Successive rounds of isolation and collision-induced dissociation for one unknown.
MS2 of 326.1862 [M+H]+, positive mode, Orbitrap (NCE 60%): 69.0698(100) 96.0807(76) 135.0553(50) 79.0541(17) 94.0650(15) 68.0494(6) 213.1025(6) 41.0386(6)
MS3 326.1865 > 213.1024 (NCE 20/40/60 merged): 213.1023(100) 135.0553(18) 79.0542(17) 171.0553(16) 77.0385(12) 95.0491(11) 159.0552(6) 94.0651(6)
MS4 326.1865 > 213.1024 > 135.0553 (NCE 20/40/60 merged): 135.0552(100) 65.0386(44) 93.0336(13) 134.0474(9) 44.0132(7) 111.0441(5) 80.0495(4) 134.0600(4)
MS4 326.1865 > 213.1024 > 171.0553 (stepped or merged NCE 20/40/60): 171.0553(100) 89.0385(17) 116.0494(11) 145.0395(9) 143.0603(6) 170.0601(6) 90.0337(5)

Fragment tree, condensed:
C19H24N3O2+ -(C6H11NO)-> C13H13N2O+ -(C6H6)-> C7H7N2O+
C19H24N3O2+ -(C6H11NO)-> C13H13N2O+ -(C3H6)-> C10H7N2O+
Question: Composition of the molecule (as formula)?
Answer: C19H23N3O2
Question: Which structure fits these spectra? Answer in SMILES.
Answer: O=C(C1CCCC1)N1CC2CCC2(Nc2nc3ccccc3o2)C1
